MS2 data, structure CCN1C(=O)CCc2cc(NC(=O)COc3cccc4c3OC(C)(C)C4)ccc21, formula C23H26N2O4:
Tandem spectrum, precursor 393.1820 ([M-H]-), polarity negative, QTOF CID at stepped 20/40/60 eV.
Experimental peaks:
mz & Abundance & Ion \\
108.0213 & 6 & C6H4O2- \\
148.0519 & 5 & C9H8O2- \\
161.0468 & 4 & C9H7NO2- \\
163.0761 & 98 & C10H11O2- \\
190.0876 & 9 & C11H12NO2- \\
277.1345 & 4 & C18H17N2O- \\
278.1421 & 5 &  \\
291.1151 & 4 & C18H15N2O2- \\
293.1305 & 4 & C18H17N2O2- \\
306.1382 & 30 & C19H18N2O2- \\
335.1784 & 96 & C21H23N2O2- \\
393.1823 & 100 & C23H25N2O4- \\
Ion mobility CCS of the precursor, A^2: 208.9
